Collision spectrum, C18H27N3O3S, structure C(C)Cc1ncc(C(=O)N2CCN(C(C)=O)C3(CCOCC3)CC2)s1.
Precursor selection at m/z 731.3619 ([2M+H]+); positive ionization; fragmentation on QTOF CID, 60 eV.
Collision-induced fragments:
256.110 999 (C11H18N3O2S+),
197.075 308 (C9H13N2OS+),
195.150 273 (C11H19N2O+),
85.075 226 (C4H9N2+),
214.099 203,
97.077 200 (C5H9N2+),
154.125 134,
154.033 94 (C7H8NOS+)
Ion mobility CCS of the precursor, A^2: 262.7
